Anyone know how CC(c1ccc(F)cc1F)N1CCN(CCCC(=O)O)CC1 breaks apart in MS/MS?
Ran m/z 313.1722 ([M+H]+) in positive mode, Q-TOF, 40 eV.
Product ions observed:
141.0519 999 C8H7F2+
121.0458 261
101.0394 139
173.1293 79 C8H17N2O2+
155.1192 67 C8H15N2O+
112.0764 60 C6H10NO+
87.0448 55 C4H7O2+
87.0923 33 C4H11N2+
